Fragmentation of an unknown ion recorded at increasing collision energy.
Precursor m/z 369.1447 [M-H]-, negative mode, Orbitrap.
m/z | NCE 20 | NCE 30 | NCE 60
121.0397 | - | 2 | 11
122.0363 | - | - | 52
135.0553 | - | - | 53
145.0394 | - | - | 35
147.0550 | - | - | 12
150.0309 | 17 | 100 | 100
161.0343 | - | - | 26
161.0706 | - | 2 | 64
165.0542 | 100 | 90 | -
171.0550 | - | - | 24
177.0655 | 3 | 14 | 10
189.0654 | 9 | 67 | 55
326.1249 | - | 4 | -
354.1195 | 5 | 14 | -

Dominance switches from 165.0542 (C9H9O3-) to 150.0309 (C8H6O3-) across the collision energy range.
Q: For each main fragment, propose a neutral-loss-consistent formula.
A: 354.1195 C19H18N2O5-, 189.0654 C10H9N2O2-, 177.0655 C9H9N2O2-, 171.0550 C10H7N2O-, 165.0542 C9H9O3-, 161.0706 C9H9N2O-, 161.0343 C8H5N2O2-, 150.0309 C8H6O3-
Q: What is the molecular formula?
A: C20H22N2O5
Q: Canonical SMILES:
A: COc1ccc(C(=O)CCNc2ccc3c(c2)OC(C)C(=O)N3)cc1OC
